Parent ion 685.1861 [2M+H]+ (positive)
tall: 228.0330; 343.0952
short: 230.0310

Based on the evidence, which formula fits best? C14H18N2O6S
Write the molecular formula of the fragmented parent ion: C28H37N4O12S2+
Structural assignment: CNS(=O)(=O)c1cc(C(=O)N(CC(=O)O)C2CC2)ccc1OC
Record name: 2-{N-cyclopropyl-1-[4-methoxy-3-(methylsulfamoyl)phenyl]formamido}acetic acid
Instrument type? Bruker timsTOF Pro 2
Which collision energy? 20/40/60 eV combined
Collision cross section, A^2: 240.6
